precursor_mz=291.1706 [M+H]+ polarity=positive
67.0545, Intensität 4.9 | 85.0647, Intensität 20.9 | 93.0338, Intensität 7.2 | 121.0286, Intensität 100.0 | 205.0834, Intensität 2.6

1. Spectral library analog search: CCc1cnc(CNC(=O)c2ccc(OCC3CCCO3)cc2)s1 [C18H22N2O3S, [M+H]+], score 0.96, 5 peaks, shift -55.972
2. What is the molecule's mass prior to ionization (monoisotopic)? 290.1630
3. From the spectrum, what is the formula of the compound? C16H22N2O3
4. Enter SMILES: NC1CCN(C(=O)c2ccc(OCC3CCCO3)cc2)C1
5. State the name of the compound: (3S)-1-{4-[(oxolan-2-yl)methoxy]benzoyl}pyrrolidin-3-amine
6. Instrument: Bruker timsTOF Pro 2
7. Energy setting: 40 eV
8. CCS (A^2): 174.3
